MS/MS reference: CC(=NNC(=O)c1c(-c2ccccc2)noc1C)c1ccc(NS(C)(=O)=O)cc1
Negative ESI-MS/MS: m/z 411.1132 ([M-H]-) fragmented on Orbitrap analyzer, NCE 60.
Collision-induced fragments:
strong (>30%): 170.0272 76.9696 211.0537 133.0763 41.9980 195.0223 132.0686 117.0577
